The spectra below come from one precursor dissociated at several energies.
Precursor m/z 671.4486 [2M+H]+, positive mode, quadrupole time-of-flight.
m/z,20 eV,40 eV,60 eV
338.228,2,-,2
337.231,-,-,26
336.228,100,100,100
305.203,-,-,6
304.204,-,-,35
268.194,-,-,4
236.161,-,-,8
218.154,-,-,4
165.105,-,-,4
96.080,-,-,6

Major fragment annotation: 336.228 C18H30N3O3+, 304.204 C17H26N3O2+. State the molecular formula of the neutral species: C18H29N3O3. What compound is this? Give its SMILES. COC1(C(=O)NC2CC(Cn3ccnc3)CC2O)CCCCCC1.
